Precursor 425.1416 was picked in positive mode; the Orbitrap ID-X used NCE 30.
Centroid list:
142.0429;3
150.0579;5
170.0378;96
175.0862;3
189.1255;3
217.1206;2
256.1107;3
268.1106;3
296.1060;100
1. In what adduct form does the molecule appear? [M+H]+
2. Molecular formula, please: C17H24N6O3S2
3. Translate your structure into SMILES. Cc1nnc(SCC(=O)Nc2ccccc2N2CCN(S(C)(=O)=O)CC2)n1C
